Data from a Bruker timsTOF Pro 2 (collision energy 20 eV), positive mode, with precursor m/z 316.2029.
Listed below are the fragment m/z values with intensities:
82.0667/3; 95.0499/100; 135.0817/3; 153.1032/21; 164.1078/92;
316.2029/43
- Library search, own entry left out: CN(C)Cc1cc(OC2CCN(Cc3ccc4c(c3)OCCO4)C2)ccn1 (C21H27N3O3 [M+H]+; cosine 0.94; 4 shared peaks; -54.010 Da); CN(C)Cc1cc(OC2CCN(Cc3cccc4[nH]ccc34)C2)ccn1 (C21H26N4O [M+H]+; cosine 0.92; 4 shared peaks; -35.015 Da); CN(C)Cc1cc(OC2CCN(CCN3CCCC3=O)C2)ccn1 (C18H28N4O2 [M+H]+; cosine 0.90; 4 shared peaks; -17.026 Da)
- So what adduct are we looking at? [M+H]+
- Based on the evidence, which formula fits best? C18H25N3O2
- Deduced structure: Cc1ccoc1CN1CCC(Oc2ccnc(CN(C)C)c2)C1
